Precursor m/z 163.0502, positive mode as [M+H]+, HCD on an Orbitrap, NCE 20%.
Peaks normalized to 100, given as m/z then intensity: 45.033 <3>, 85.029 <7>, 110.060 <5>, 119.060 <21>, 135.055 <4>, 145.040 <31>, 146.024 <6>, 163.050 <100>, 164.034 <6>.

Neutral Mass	162.0429
Precursor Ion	C8H7N2O2+
Fragments	146.024 C8H4NO2+, 145.040 C8H5N2O+, 119.060 C7H7N2+
Neutral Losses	H3N (ammonia) to 146.024; H2O (water) to 145.040; CO2 (carbon dioxide) to 119.060
Formula	C8H6N2O2
Rdbe	7
Groups	carboxylic acid, pyridine, pyrazole
Name	Pyrazolo[1,5-a]pyridine-3-carboxylic acid
Smiles	O=C(O)c1cnn2ccccc12
